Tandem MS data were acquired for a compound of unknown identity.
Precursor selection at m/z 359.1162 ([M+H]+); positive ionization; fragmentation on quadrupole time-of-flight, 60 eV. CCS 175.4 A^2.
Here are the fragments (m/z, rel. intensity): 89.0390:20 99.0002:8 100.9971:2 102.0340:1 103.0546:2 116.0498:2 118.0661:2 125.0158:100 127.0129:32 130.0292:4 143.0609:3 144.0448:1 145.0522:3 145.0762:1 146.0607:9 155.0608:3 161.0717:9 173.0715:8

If [M+H]+ is correct, the neutral compound is 359.1162 - 1.0073 = 358.1089 Da.
106 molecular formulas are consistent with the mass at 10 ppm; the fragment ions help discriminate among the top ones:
C14H16F2N4O5 +0.1 ppm, 100%
C19H19ClN2O3 +1.4 ppm, 100%
C18H19N2O4P +1.9 ppm, 100%
C17H18N4O3S -2.9 ppm, 100%
C17H15FN4O4 +3.3 ppm, 100%
Explained-intensity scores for C19H19ClN2O3 and C14H16F2N4O5 are indistinguishable; the molecular formula is C19H19ClN2O3 (+1.4 ppm, RDBE 11).
Fragment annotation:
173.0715 C10H9N2O+, loss of C9H11ClO2
161.0717 C9H9N2O+, loss of C10H11ClO2
155.0608 C10H7N2+, loss of C9H13ClO3
130.0292 C8H4NO+, loss of C11H16ClNO2
125.0158 C7H6Cl+, loss of C12H14N2O3; chlorobenzyl
89.0390 C7H5+, loss of C12H15ClN2O3
Annotated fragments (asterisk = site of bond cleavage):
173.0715 *Cn1nc(C)c2ccccc2c1=O
161.0717 *n1nc(C)c2ccccc2c1=O
125.0158 *Cc1ccccc1Cl
89.0390 *Cc1ccccc1*
The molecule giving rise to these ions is Cc1nn(CC(O)COCc2ccccc2Cl)c(=O)c2ccccc12 (C19H19ClN2O3).
